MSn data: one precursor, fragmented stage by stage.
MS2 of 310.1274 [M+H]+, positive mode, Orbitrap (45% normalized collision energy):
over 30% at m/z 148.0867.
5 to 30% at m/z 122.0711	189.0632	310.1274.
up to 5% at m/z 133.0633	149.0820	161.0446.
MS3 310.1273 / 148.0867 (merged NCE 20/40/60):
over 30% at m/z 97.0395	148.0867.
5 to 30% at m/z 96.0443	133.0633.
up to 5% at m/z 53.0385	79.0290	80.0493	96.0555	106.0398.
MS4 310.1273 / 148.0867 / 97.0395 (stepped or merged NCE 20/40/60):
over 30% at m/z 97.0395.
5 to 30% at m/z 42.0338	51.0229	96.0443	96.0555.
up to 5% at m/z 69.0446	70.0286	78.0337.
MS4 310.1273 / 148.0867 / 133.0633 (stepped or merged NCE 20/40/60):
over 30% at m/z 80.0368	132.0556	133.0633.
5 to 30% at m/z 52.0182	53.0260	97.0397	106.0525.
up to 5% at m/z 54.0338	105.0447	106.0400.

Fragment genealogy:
C14H15F3N5+, minus C6H5F3N2 gives C8H10N3+, minus CH3 gives C7H7N3+
FORMULA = C14H14F3N5
SMILES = FC(F)(F)c1cc(N2CCN(c3ncccn3)CC2)ccn1
